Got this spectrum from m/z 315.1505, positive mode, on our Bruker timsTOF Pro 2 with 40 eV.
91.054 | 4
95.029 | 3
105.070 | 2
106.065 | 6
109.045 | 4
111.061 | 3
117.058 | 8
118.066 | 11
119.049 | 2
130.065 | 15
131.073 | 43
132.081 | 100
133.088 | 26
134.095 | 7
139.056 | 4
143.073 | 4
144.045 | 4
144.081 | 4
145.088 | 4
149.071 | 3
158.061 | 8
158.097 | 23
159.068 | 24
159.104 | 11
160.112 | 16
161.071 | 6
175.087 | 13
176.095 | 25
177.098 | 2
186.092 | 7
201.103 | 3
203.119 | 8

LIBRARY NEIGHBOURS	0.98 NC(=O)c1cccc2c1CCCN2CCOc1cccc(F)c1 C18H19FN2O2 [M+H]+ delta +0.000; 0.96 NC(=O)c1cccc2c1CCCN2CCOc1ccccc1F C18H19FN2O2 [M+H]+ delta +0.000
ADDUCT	[M+H]+
FORMULA	C18H19FN2O2
FRAGMENTS	176.095 C10H12N2O+; 159.068 C10H9NO+; 158.097 C11H12N+; 132.081 C9H10N+; 131.073 C9H9N+
SMILES	NC(=O)c1cccc2c1CCCN2CCOc1ccc(F)cc1
